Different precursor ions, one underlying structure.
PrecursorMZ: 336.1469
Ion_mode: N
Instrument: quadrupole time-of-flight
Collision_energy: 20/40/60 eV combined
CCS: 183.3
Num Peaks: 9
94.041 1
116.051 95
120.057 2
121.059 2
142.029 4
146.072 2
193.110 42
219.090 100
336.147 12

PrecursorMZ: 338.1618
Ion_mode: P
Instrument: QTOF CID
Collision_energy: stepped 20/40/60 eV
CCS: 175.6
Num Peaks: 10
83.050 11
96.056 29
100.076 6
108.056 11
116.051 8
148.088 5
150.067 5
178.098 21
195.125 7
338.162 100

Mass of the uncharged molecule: 337.1542 from 336.1469 as [M-H]-; 337.1545 from 338.1618 as [M+H]+.
- Deduce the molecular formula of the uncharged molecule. C18H19N5O2
- Interpreted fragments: from the [M+H]+ precursor, 178.098 C9H12N3O+; 116.051 C8H6N+; 108.056 C5H6N3+; 96.056 C4H6N3+; 83.050 C5H7O+
- Report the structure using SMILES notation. N#Cc1cccc(CC(=O)NC2CCOCC2Nc2ccncn2)c1
